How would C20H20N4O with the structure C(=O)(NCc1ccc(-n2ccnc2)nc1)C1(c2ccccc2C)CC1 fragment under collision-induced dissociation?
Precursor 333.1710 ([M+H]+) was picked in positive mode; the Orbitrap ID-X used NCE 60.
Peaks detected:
159.0791 100 C9H9N3+
131.0854 50 C10H11+
158.0712 31 C9H8N3+
91.0540 19 C7H7+
131.0603 17
173.0824 12 C9H9N4+
132.0681 8
145.0633 5 C8H7N3+
129.0697 5 C10H9+
105.0571 5
69.0446 3 C3H5N2+
175.0981 3 C9H11N4+
